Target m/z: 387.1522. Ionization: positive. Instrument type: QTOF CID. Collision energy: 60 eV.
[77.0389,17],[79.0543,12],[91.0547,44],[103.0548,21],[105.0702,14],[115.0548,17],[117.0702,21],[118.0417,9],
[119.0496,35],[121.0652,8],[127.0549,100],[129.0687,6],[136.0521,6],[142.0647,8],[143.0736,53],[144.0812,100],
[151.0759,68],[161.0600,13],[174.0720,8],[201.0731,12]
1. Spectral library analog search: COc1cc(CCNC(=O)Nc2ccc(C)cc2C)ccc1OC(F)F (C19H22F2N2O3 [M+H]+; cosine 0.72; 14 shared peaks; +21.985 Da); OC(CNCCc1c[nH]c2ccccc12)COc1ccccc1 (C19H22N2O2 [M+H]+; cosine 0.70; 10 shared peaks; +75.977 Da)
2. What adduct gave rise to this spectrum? [M+H]+
3. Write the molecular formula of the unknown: C21H20F2N2O3
4. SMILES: COc1cc(CCNC(=O)Nc2cccc3ccccc23)ccc1OC(F)F
